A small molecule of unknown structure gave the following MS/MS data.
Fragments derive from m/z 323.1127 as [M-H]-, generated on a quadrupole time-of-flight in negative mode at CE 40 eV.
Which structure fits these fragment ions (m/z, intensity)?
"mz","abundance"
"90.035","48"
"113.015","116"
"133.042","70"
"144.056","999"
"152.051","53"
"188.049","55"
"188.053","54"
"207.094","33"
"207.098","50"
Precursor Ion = C15H14F3N4O-
Formula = C15H15F3N4O
Groups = amide, benzene ring, trifluoromethyl
Smiles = C(=O)(Cn1cc(-c2ccccc2)nn1)N(CC(F)(F)F)C1CC1
Name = N-cyclopropyl-2-(4-phenyl-1H-1,2,3-triazol-1-yl)-N-(2,2,2-trifluoroethyl)acetamide
